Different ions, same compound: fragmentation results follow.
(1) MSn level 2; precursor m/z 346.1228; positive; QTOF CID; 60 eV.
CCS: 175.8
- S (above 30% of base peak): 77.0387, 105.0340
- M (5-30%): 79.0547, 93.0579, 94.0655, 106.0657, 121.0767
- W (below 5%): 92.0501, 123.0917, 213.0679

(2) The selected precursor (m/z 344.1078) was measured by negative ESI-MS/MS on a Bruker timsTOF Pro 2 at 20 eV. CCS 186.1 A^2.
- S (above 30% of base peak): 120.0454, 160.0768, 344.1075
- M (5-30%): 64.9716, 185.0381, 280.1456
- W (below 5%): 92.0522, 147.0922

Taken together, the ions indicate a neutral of 345.1155 from 346.1228 as [M+H]+; 345.1151 from 344.1078 as [M-H]-.
FORMULA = C17H19N3O3S
FRAGMENTS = from the [M+H]+ precursor, 121.0767 C7H9N2+; 106.0657 C7H8N+; 105.0340 C7H5O+; 93.0579 C6H7N+; 77.0387 C6H5+
NAME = 1-benzoyl-N-[(6-methylpyridin-3-yl)methyl]azetidine-3-sulfonamide
SMILES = Cc1ccc(CNS(=O)(=O)C2CN(C(=O)c3ccccc3)C2)cn1
